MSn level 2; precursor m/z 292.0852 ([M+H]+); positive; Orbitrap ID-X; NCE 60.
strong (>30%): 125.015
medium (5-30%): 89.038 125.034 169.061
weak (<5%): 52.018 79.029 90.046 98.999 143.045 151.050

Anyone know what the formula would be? C14H14ClN3O2
Which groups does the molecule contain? amide, benzene ring, imidazole, aryl chloride
SMILES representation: O=C(NCc1ccc(Cl)cc1)c1cn2c(n1)COCC2
